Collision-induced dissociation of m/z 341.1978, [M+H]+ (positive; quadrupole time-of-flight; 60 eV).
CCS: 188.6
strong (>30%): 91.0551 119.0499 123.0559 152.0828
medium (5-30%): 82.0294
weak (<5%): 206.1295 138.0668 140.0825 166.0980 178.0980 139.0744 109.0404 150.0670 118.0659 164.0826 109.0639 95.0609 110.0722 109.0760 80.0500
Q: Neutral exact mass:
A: 340.1899
Q: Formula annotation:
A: C19H24N4O2
Q: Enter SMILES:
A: COc1nc(C)cc(N2CCC(NC(=O)c3ccccc3C)CC2)n1
